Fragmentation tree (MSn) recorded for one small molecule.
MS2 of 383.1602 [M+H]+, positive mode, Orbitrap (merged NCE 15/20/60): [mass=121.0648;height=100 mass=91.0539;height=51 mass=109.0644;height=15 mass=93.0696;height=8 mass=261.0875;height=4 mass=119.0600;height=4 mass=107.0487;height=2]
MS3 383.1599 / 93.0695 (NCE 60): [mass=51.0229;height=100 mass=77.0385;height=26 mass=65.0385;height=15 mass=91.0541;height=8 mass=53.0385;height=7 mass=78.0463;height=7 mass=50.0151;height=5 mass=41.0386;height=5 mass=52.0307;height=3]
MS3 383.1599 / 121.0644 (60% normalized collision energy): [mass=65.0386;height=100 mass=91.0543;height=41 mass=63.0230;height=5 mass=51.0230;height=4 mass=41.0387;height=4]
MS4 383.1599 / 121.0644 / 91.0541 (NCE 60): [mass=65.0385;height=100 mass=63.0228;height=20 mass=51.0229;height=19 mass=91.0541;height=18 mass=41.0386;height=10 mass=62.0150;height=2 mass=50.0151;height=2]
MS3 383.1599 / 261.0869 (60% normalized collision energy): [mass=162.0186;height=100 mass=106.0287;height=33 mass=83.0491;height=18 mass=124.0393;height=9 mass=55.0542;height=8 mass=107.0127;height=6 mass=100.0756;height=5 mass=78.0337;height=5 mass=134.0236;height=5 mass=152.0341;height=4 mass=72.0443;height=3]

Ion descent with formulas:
C21H23N2O5+, minus C14H14N2O5 gives C7H9+
C21H23N2O5+, minus C13H14N2O4 gives C8H9O+, minus CH2O gives C7H7+
C21H23N2O5+, minus C8H10O gives C13H13N2O4+
Q: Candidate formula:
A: C21H22N2O5
Q: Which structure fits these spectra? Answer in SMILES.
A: COc1ccccc1CN(CC1CCCO1)C(=O)c1cccc2[nH]c(=O)oc12
